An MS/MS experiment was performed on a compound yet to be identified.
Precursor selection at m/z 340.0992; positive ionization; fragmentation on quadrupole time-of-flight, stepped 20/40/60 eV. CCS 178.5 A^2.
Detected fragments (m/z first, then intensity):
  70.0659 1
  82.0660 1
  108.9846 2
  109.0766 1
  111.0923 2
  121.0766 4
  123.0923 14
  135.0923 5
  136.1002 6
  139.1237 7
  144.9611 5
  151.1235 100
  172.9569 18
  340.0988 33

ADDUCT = [M+H]+
NEUTRAL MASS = 339.0905
PRECURSOR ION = C16H20Cl2N3O+
FRAGMENTS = 172.9569 C7H3Cl2O+, 151.1235 C9H15N2+, 139.1237 C8H15N2+, 136.1002 C8H12N2+, 123.0923 C7H11N2+
FORMULA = C16H19Cl2N3O
RDBE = 8
GROUPS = amide, benzene ring, pyrazole, aryl chloride
SMILES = CCc1nn(C)c(CC)c1CNC(=O)c1c(Cl)cccc1Cl
